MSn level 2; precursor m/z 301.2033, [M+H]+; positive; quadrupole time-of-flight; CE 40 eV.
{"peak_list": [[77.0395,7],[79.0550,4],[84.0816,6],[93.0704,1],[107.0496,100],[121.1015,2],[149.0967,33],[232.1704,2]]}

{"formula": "C17H24N4O", "smiles": "CC(C)Oc1cccc(CN2CCCC2Cn2cncn2)c1"}
